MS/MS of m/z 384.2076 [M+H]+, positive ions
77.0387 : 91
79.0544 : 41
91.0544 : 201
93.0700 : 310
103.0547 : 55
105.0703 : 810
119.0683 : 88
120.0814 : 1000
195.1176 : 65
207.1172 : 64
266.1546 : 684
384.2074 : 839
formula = C25H25N3O
fragments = 266.1546 C18H20NO+; 120.0814 C8H10N+; 105.0703 C8H9+
smiles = CC(CC(=O)NCc1ccc(Cn2cnc3ccccc32)cc1)c1ccccc1
name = N-({4-[(1H-1,3-benzodiazol-1-yl)methyl]phenyl}methyl)-3-phenylbutanamide
instrument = Bruker timsTOF Pro 2
collision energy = stepped 20/40/60 eV
ccs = 187.4
